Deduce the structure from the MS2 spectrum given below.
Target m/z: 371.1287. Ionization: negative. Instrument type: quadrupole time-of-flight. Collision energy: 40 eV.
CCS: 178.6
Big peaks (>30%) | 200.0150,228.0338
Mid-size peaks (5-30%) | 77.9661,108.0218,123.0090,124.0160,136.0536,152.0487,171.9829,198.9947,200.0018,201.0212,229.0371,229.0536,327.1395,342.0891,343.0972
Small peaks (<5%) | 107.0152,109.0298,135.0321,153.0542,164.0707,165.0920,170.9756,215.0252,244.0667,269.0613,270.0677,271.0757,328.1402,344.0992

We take [M-H]-, so the intact neutral weighs 371.1287 + 1.0073 = 372.1360 Da.
Tolerance 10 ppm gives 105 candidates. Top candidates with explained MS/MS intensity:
C16H24N2O6S +1.3 ppm, 88%
C10H23ClFN8O2P +1.5 ppm, 82%
C14H26F2N2O3S2 +1.8 ppm, 76%
C18H21N4O3P +2.3 ppm, 81%
Most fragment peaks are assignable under C16H24N2O6S, so it is kept (+1.3 ppm, RDBE 6).
Candidate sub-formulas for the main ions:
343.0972 C14H19N2O6S-, loss of ethylene (C2H4)
342.0891 C14H18N2O6S-, loss of C2H5
327.1395 C15H23N2O4S-, loss of carbon dioxide (CO2)
229.0536 C10H13O4S-, loss of C6H10N2O2
228.0338 C9H10NO4S-, loss of C7H13NO2
136.0536 C8H8O2-, loss of C8H15N2O4S
77.9661 NO2S-, loss of C16H23NO4
Identified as 2-[4-(3,4-diethoxybenzenesulfonyl)piperazin-1-yl]acetic acid (C16H24N2O6S); SMILES: c1(OCC)cc(S(=O)(=O)N2CCN(CC(=O)O)CC2)ccc1OCC
